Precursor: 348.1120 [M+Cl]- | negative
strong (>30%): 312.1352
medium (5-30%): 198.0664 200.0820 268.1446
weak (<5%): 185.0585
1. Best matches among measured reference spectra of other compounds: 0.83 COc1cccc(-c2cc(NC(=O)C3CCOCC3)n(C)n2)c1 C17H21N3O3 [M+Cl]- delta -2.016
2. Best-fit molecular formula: C17H19N3O3
3. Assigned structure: OC(=O)C1CCCN(c2cc(-c3ccc(OC)cc3)ncn2)C1
4. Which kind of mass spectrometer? Orbitrap ID-X
5. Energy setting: merged NCE 15/20/60
